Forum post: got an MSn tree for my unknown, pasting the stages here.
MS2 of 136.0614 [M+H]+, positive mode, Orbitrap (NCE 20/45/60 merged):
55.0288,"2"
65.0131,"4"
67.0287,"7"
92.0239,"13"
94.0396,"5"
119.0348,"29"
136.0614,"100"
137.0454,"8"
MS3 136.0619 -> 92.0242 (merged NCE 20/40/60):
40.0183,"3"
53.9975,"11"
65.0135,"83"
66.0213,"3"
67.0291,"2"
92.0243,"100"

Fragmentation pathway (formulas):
C5H6N5+ -(CH4N2)-> C4H2N3+
- Formula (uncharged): C5H5N5
- NP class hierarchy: Alkaloids / Pseudoalkaloids
- Connectivity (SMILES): c12ncnc(N)c1[nH]cn2
- Compound: adenine
- In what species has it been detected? Homo sapiens, Escherichia coli, Caenorhabditis elegans and others
